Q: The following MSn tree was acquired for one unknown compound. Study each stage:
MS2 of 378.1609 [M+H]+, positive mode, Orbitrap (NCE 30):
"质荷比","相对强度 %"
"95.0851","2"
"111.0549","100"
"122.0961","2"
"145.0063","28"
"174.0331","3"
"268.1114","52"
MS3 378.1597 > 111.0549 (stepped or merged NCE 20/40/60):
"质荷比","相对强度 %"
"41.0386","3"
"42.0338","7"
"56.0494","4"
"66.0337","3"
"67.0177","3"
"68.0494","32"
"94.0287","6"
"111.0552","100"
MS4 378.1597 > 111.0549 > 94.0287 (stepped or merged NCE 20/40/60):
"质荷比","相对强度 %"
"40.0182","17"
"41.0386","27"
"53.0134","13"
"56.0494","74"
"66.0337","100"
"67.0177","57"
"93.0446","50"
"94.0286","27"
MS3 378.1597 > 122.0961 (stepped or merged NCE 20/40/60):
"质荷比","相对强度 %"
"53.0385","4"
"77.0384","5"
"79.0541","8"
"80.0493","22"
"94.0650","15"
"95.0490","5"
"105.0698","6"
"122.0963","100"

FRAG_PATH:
C17H24N5O3S+ -(C12H17N3O2S)-> C5H7N2O+ -(H3N)-> C5H4NO+
C17H24N5O3S+ -(C9H12N4O3S)-> C8H12N+
Formula	C17H23N5O3S
Smiles	Cc1ccnc(OCC23CCCC2CN(S(=O)(=O)c2cnn(C)c2)C3)n1
